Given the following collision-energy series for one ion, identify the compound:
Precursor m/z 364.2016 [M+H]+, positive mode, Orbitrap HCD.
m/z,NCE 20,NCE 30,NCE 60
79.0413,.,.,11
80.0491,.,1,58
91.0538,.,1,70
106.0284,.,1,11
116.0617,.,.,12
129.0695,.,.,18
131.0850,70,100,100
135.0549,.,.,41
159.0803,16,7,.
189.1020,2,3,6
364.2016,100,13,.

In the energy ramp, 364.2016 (C22H26N3O2+) starts as the base peak and 131.0850 (C10H11+) ends as it.
fragments: 159.0803 C11H11O+, 135.0549 C7H7N2O+, 131.0850 C10H11+, 129.0695 C10H9+, 116.0617 C9H8+, 106.0284 C6H4NO+, 91.0538 C7H7+, 80.0491 C5H6N+
formula: C22H25N3O2
smiles: C(=O)(NC1CCN(C(=O)c2ccncc2)CC1)C1(c2ccccc2C)CC1
